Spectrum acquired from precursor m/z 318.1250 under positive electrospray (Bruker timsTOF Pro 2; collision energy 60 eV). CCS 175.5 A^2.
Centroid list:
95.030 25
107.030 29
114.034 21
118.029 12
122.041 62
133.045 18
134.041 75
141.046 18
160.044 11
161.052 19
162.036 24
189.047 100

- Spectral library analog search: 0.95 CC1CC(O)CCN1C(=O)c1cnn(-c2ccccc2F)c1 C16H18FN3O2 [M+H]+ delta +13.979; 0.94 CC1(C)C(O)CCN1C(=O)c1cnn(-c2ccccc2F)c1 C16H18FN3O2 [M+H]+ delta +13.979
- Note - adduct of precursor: [M+H]+
- Formula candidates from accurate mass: C16H16FN3O3 (+0.5 ppm), C9H24N3O5PS (+0.9 ppm), C13H20ClF4NO (+2.4 ppm), C13H26Cl2FNS (+9.5 ppm); 51 CHNOPSFCl formulas within 10 ppm
- Formula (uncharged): C16H16FN3O3
- Identify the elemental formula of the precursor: C16H17FN3O3+
- Annotate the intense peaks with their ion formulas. 189.047 C10H6FN2O+; 161.052 C9H6FN2+; 160.044 C9H5FN2+; 118.029 C7H4NO+; 95.030 C6H4F+
- Functional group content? carboxylic acid; amide; benzene ring; pyrazole; aryl fluoride
- Predicted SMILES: O=C(O)CC(NC(=O)c1cnn(-c2ccccc2F)c1)C1CC1
